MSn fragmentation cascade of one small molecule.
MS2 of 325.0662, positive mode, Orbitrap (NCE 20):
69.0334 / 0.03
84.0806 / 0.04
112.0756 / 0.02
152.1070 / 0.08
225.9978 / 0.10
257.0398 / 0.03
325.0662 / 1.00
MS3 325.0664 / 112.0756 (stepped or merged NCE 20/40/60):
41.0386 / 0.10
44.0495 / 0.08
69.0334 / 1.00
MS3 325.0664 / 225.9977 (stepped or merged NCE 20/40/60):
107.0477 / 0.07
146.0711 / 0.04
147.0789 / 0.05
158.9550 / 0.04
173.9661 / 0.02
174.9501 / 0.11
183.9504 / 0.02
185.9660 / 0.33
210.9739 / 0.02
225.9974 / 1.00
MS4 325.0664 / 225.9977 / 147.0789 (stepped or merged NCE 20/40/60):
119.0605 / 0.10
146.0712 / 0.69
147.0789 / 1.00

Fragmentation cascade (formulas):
C13H18BrN4O+, minus C7H8BrN3 gives C6H10NO+
C13H18BrN4O+, minus C5H9NO gives C8H9BrN3+, minus Br gives C8H9N3+
Adduct	[M+H]+
Formula	C13H17BrN4O
Smiles	C1(C(=O)N(C)CC2CN(c3ncc(Br)cn3)C2)CC1
